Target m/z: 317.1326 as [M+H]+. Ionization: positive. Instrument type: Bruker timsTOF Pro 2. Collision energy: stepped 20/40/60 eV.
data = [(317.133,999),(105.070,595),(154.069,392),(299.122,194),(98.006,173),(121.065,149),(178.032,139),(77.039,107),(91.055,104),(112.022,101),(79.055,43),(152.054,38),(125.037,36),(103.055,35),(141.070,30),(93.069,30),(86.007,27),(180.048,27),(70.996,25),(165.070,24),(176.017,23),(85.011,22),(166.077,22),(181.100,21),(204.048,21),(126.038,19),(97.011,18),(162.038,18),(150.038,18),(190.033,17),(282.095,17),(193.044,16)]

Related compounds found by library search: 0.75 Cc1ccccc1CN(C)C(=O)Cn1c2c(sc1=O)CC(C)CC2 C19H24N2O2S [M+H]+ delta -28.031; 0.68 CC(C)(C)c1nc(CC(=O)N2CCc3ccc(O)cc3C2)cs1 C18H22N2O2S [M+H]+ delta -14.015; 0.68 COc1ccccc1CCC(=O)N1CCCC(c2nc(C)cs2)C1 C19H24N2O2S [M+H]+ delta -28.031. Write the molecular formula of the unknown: C17H20N2O2S. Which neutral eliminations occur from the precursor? H2O (water) to 299.122. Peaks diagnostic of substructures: 91.055 = benzyl/tropylium; 77.039 = phenyl. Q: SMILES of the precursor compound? O=C(NCc1cccc(CO)c1)c1scnc1C1CCCC1.
